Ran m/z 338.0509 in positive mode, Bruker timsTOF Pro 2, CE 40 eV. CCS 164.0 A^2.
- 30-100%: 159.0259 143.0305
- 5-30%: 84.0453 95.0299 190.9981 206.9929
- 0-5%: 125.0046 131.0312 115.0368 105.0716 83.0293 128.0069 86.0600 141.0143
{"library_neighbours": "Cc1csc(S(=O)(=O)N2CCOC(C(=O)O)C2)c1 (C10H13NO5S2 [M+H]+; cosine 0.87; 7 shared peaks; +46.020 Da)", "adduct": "[M+H]+", "neutral_mass": "337.0432", "formula": "C12H13F2NO6S", "fragments": "143.0305 C7H5F2O+; 131.0312 C6H5F2O+; 84.0453 C4H6NO+", "groups": "carboxylic acid, methoxy, sulfonamide, benzene ring, morpholine, aryl fluoride", "name": "4-(2,5-difluoro-4-methoxybenzenesulfonyl)morpholine-2-carboxylic acid", "smiles": "COc1cc(F)c(S(=O)(=O)N2CCOC(C(=O)O)C2)cc1F"}
